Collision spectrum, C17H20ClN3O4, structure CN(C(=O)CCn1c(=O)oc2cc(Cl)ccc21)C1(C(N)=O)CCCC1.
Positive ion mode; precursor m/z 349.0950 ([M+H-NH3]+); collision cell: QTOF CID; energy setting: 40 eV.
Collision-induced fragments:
98.0966 / 73 = C6H12N+
111.0000 / 3
138.0119 / 8 = C7H5ClN+
152.1076 / 42 = C9H14NO+
180.1027 / 4 = C10H14NO2+
182.0007 / 100 = C8H5ClNO2+
224.0116 / 12 = C10H7ClNO3+
